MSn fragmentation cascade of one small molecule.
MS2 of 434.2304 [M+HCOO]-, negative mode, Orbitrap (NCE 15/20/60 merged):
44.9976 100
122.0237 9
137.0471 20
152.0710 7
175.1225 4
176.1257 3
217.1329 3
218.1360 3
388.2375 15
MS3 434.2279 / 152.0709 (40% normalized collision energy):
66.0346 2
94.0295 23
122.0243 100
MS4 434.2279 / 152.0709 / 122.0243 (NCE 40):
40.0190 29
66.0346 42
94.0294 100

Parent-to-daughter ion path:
C22H32N3O6-, minus C14H22N2O4 gives C8H10NO2-, minus C2H6 gives C6H4NO2-
FORMULA	C21H31N3O4
SMILES	COc1cccc(NC(=O)NC2CC3CCC(C2)N3C2CCOCC2)c1OC
NAME	1-(2,3-Dimethoxyphenyl)-3-[8-(oxan-4-yl)-8-azabicyclo[3.2.1]octan-3-yl]urea
